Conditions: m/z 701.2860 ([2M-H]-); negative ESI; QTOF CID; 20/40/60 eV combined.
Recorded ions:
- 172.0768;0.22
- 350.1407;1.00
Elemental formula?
C21H21NO4
Major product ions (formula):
350.1407 C21H20NO4-, 172.0768 C11H10NO-
Predicted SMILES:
C1(C(=O)NC(CC(=O)O)c2cccc(OC)c2)C2Cc3ccccc3C21
Which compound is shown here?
3-({1H,1aH,6H,6aH-cyclopropa[a]inden-1-yl}formamido)-3-(3-methoxyphenyl)propanoic acid
